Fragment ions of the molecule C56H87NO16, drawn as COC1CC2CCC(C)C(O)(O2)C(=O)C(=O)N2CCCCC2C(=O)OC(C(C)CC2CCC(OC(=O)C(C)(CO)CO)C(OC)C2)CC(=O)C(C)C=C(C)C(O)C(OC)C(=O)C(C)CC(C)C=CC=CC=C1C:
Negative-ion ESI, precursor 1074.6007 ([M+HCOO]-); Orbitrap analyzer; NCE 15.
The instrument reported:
- MAJOR, over 30%: 437.2530, 1028.5897
- MODERATE, 5 to 30%: 261.1853, 546.3404, 590.3327
